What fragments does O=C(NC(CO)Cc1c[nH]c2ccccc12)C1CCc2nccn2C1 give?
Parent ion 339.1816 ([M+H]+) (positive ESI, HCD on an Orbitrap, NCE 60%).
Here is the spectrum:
m/z: 95.060 121.076 130.065 137.071 144.081 149.071 156.081 166.098
height: 15 48 100 22 15 21 13 15
assignment: [C5H7N2+] [C7H9N2+] [C9H8N+] [C7H9N2O+] [C10H10N+] [C8H9N2O+] [C11H10N+] [C8H12N3O+]
